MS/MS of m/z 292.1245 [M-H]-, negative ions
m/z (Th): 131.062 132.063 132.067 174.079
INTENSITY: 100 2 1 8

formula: C13H19N5OS
precursor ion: C13H18N5OS-
smiles: CSCC(CCO)Nc1nnnn1-c1ccc(C)cc1
instrument: Bruker timsTOF Pro 2
collision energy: 40 eV
ccs: 170.2
